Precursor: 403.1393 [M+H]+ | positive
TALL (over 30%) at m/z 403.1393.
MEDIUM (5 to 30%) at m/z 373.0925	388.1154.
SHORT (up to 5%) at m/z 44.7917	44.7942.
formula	C21H22O8
groups	methoxy; benzene ring
smiles	COc1ccc(-c2cc(=O)c3c(OC)c(OC)c(OC)c(OC)c3o2)cc1OC
name	Nobiletin
instrument	Orbitrap ID-X
collision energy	20% (normalized)
